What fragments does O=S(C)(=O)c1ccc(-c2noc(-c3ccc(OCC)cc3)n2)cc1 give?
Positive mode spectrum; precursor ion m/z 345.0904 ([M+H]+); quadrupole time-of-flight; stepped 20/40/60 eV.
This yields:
149.060(1.00)
121.029(0.95)
93.034(0.22) "C6H5O+"
345.091(0.19) "C17H17N2O4S+"
